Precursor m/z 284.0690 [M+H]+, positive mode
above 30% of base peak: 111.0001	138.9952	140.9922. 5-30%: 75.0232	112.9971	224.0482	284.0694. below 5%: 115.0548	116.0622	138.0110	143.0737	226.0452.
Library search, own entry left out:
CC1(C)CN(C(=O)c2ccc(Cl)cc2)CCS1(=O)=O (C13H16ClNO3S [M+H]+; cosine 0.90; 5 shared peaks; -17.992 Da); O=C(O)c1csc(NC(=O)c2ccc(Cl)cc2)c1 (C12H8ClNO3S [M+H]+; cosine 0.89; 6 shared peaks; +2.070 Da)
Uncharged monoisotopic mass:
283.0611
Which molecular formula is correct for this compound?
C13H14ClNO4
Fragment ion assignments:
224.0482 C11H11ClNO2+; 138.9952 C7H4ClO+; 138.0110 C7H5ClN+; 111.0001 C6H4Cl+; 75.0232 C6H3+
Best-matching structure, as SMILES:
Clc1ccc(C(=O)NC2(C(=O)OC)CCOC2)cc1
Instrument:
Bruker timsTOF Pro 2
CE:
stepped 20/40/60 eV
Collision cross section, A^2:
160.0
